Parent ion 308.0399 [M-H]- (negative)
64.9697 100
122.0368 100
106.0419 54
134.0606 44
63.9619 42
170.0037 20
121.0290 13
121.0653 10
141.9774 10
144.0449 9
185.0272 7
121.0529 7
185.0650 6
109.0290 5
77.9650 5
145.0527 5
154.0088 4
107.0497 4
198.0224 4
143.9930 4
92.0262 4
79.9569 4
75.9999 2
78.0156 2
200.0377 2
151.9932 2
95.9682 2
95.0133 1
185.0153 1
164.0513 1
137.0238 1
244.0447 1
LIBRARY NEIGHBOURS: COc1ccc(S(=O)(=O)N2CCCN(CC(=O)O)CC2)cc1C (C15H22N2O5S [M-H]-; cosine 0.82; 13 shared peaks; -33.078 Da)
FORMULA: C11H13F2NO5S
FRAGMENTS: 122.0368 C7H6O2-; 121.0290 C7H5O2-; 106.0419 C7H6O-; 64.9697 HO2S-; 63.9619 O2S-
SMILES: COc1ccc(S(=O)(=O)NCC(F)F)c(CC(=O)O)c1
INSTRUMENT: Orbitrap ID-X
COLLISION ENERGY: 60% (normalized)
